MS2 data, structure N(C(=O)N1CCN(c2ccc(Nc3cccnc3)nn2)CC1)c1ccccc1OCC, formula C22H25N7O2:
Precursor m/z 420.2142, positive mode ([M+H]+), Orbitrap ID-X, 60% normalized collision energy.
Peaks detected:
mz <- c(283.130, 257.151, 255.099, 241.120, 240.124, 238.072, 227.105, 226.109, 214.109, 212.093, 200.093, 188.093, 187.097, 185.082, 173.082, 171.066, 156.055, 136.087, 136.039, 70.065)
i <- c(19, 24, 33, 6, 23, 3, 4, 4, 100, 20, 4, 8, 4, 4, 6, 9, 3, 3, 6, 9)
label <- c("C14H15N6O+", "C13H17N6+", "C12H11N6O+", "C12H13N6+", "C13H14N5+", "C12H8N5O+", NA, "C12H12N5+", "C11H12N5+", "C11H10N5+", "C10H10N5+", "C9H10N5+", NA, "C10H9N4+", "C9H9N4+", "C9H7N4+", "C9H6N3+", "C7H10N3+", "C7H6NO2+", "C4H8N+")
